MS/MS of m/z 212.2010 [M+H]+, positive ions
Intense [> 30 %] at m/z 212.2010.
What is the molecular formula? C13H25NO. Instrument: Orbitrap ID-X. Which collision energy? NCE 15%.
